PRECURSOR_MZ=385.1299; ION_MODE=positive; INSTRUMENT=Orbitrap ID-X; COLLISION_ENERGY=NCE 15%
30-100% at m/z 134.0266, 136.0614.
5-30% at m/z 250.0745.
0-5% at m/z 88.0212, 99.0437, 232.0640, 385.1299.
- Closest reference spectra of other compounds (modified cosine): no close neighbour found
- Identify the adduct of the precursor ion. [M+H]+
- Candidate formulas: C14H20N6O5S (+2.7 ppm), C12H22F5N2O4P (-2.9 ppm), C9H18ClF5N8O (+3.6 ppm); 69 CHNOPSFCl formulas within 5 ppm
- What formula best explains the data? C14H20N6O5S
- Main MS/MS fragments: 250.0745 C9H16NO5S+, 136.0614 C5H6N5+, 134.0266 C4H8NO2S+
- Class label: 5-deoxyribonucleosides / 5-deoxy-5-thionucleosides
- Enter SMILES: Nc1ncnc2c1ncn2C1OC(CSCCC(N)C(=O)O)C(O)C1O
- Which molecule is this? S-adenosylhomocysteine
